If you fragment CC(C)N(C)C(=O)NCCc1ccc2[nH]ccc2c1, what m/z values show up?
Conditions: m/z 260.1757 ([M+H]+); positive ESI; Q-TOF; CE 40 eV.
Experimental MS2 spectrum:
tall (30-100%): 144.0811 [C10H10N+]
medium (5-30%): 115.0542 [C9H7+] 117.0702 127.0545 [C10H7+] 143.0734 [C10H9N+]
short (0-5%): 91.0548 [C7H7+] 100.0761 [C5H10NO+] 117.0575 [C8H7N+] 142.0646 [C10H8N+]
